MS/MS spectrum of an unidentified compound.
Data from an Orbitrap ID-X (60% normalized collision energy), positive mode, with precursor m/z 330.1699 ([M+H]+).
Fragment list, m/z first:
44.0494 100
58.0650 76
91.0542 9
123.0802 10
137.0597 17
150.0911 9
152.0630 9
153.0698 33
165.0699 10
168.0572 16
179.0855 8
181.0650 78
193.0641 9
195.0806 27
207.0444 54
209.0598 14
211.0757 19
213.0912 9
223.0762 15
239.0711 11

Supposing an [M+H]+ ion, M works out to 330.1699 - 1.0073 = 329.1626 Da.
For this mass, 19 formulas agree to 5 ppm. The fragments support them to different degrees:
C19H23NO4 -0.3 ppm, 79%
C10H25FN5O4P -0.6 ppm, 75%
C9H21F2N7O4 +1.0 ppm, 74%
C13H24N5O3P +2.9 ppm, 77%
C12H20FN7O3 +4.4 ppm, 82%
Tied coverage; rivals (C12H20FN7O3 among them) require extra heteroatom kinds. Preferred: C19H23NO4, -0.3 ppm, RDBE 9.
So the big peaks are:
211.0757 C14H11O2+, loss of C5H13NO2
207.0444 C14H7O2+, loss of C5H17NO2
195.0806 C14H11O+, loss of C5H13NO3
181.0650 C13H9O+, loss of C6H15NO3
168.0572 C12H8O+, loss of C7H16NO3
153.0698 C12H9+, loss of C7H15NO4
137.0597 C8H9O2+, loss of C11H15NO2
58.0650 C3H8N+, loss of C16H16O4
44.0494 C2H6N+, loss of C17H18O4
Here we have Sinomenine, C19H23NO4, whose SMILES is C1CC23CC(=O)C(OC)=CC2C(Cc2ccc(OC)c(O)c23)N1C.
This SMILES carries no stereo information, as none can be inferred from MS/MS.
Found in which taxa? Sinomenium acutum, Stephania cephalantha
